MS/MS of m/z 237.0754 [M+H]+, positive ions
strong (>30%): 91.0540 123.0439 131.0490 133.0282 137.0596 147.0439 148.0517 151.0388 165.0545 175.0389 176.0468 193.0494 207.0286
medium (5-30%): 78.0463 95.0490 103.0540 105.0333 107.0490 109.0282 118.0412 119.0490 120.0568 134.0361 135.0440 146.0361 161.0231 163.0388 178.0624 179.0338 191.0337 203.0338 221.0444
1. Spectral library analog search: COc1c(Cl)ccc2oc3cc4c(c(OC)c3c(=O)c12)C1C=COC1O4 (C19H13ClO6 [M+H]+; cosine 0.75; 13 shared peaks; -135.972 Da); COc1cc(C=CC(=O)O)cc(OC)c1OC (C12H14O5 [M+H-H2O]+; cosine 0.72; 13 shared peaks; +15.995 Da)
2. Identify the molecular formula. C12H12O5
3. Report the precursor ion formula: C12H13O5+
4. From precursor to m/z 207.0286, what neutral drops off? C2H6
5. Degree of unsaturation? 7
6. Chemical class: Coumarins and derivatives
7. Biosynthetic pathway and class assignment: Shikimates and Phenylpropanoids > Coumarins > Simple coumarins
8. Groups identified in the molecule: methoxy, benzene ring
9. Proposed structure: COc1cc2ccc(=O)oc2c(OC)c1OC
10. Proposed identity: Dimethylfraxetin
11. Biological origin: Zanthoxylum ailanthoides, Zanthoxylum nitidum and 3 more
12. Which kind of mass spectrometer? Orbitrap ID-X
13. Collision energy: NCE 60%
